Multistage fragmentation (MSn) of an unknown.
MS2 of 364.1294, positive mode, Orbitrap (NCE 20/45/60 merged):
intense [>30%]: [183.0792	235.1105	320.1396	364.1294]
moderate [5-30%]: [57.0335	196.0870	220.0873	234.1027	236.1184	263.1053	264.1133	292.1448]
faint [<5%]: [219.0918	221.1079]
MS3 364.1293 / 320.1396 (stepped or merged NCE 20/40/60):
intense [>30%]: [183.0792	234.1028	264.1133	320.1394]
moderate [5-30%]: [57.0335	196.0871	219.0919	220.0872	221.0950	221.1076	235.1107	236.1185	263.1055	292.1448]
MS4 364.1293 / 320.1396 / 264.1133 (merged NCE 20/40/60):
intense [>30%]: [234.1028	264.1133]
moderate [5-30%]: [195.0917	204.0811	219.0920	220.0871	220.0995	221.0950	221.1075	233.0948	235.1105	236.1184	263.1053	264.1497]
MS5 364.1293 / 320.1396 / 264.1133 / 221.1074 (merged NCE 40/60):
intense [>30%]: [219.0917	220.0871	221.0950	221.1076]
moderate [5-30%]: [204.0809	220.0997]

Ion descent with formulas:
C20H18N3O4+, minus CO2 gives C19H18N3O2+, minus C3H4O gives C16H14N3O+, minus CHNO gives C15H13N2+
Note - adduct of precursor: [M+H]+
Identify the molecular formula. C20H17N3O4
Class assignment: Alkaloids and derivatives / Camptothecins
Structure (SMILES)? O=C1OCc2c(cc3n(c2=O)Cc2cc4c(N)cccc4nc2-3)C1(O)CC
What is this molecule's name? 9-Aminocamptothecin
